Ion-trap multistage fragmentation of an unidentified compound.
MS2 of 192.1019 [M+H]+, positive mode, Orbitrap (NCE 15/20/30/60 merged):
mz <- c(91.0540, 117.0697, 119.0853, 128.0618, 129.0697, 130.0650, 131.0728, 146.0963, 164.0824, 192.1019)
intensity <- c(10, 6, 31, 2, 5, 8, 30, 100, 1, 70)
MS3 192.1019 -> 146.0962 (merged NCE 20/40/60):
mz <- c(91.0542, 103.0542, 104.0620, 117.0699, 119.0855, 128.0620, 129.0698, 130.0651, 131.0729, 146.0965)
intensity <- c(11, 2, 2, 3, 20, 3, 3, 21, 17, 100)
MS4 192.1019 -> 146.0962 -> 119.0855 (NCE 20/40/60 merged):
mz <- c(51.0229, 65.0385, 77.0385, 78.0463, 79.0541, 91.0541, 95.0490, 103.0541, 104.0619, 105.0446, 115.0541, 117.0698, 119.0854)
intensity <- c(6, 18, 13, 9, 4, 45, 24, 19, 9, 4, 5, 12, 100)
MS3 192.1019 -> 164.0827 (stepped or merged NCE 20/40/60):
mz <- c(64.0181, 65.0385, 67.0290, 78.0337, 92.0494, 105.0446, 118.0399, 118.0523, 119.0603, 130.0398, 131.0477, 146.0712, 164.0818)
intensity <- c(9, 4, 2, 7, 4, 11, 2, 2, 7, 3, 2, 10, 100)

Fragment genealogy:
C11H14NO2+ -(CH2O2)-> C10H12N+ -(CHN)-> C9H11+
C11H14NO2+ -(CH2N)-> C10H12O2+
formula	C11H13NO2
smiles	Cc1cccc2c1CCNC2C(=O)O
